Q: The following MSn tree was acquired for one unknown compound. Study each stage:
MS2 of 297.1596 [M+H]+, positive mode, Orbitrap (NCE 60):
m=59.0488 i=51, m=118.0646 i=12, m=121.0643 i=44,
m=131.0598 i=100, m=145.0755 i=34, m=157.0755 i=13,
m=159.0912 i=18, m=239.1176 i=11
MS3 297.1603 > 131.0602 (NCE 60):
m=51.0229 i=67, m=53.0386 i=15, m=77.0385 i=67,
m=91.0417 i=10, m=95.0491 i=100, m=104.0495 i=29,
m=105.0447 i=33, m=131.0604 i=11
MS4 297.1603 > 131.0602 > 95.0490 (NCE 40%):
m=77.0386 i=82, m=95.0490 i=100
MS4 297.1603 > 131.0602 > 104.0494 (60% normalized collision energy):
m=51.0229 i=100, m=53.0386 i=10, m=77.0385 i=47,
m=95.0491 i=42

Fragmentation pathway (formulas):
C18H21N2O2+ -(C10H14O2)-> C8H7N2+ -(CHN)-> C7H6N+
{"formula": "C18H20N2O2", "smiles": "COCCn1c(Cc2ccc(OC)cc2)nc2ccccc21"}
